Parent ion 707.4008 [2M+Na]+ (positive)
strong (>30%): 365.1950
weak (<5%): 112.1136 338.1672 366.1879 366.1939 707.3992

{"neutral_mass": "342.2056", "formula": "C19H26N4O2", "precursor_ion": "C38H52N8NaO4+", "smiles": "COc1ccccc1-c1cc(C(=O)N(C)CC2(N(C)C)CCC2)[nH]n1", "instrument": "Bruker timsTOF Pro 2", "collision_energy": "stepped 20/40/60 eV", "ccs": "272.4"}
